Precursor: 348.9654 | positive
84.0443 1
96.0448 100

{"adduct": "[M+H]+", "formula": "C11H10BrFN2O3S", "groups": "sulfonamide; benzene ring; aryl fluoride; aryl bromide", "smiles": "Cc1cnc(CNS(=O)(=O)c2ccc(Br)cc2F)o1", "instrument": "Bruker timsTOF Pro 2", "collision_energy": "40 eV", "ccs": "164.8"}
